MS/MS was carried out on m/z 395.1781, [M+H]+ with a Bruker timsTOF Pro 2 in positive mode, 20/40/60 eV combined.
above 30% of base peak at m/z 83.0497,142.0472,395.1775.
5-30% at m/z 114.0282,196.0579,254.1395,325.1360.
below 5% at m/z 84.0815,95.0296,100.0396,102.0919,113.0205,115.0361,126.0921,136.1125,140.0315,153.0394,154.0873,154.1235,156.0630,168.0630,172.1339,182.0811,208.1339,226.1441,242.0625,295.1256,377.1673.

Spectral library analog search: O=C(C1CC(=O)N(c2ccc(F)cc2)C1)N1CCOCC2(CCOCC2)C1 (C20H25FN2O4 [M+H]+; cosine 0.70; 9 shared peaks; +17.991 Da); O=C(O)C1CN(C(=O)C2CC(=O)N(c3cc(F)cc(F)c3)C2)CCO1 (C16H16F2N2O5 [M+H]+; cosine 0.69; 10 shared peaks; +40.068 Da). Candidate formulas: C20H24F2N2O4 (+1.0 ppm), C12H23FN8O6 (-4.1 ppm), C17H32Cl2N4S (-4.2 ppm), C17H24FN6O2P (+6.6 ppm); 109 CHNOPSFCl formulas within 10 ppm. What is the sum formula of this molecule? C20H24F2N2O4. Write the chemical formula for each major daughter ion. 325.1360 C16H19F2N2O3+, 254.1395 C13H20NO4+, 196.0579 C10H8F2NO+, 142.0472 C7H6F2N+, 83.0497 C5H7O+. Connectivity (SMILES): CCC1CN(C(=O)C2CC(=O)N(c3cc(F)cc(F)c3)C2)CC2(CCOC2)O1.
